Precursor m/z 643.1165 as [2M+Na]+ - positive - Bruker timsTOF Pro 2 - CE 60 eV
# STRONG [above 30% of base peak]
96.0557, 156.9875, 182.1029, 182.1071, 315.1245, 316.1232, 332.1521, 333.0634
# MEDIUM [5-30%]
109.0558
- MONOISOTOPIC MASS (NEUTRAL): 310.0633
- Proposed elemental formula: C13H12ClFN4O2
- Identify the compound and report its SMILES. O=C(NC1CCOC1c1ncn[nH]1)c1cccc(Cl)c1F
- Annotated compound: 3-chloro-2-fluoro-N-[(2R,3S)-2-(1H-1,2,4-triazol-5-yl)oxolan-3-yl]benzamide
